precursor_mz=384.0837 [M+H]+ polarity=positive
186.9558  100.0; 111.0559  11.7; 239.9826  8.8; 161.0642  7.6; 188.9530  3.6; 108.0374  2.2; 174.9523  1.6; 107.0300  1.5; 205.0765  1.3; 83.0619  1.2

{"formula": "C15H19BrFN5O", "fragments": "239.9826 C10H8BrFN+; 186.9558 C7H5BrF+", "smiles": "CC(C)N(Cc1cc(Br)ccc1F)C(=O)c1cn(CCN)nn1", "name": "1-(2-aminoethyl)-N-[(5-bromo-2-fluorophenyl)methyl]-N-(propan-2-yl)-1H-1,2,3-triazole-4-carboxamide", "instrument": "Bruker timsTOF Pro 2", "collision_energy": "40 eV", "ccs": "177.6"}
